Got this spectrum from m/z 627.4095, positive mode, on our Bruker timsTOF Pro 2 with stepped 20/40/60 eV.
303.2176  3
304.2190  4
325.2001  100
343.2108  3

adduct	[2M+Na]+
formula	C17H26N4O
fragments	325.2001 C17H26N4NaO+
rdbe	7
